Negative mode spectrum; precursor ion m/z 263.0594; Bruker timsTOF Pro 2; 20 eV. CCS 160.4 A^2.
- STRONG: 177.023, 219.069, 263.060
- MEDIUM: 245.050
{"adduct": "[M-H]-", "candidate_formulas": "C13H13ClN2O2 (+0.5 ppm), C11H9FN4O3 (+3.1 ppm), C9H6F2N8 (-6.3 ppm), C14H8N4O2 (+7.4 ppm); 34 CHNOPSFCl formulas within 10 ppm", "formula": "C13H13ClN2O2", "groups": "carboxylic acid, benzene ring, pyridine, aryl chloride", "smiles": "O=C(O)CCCNc1ccnc2cc(Cl)ccc12"}
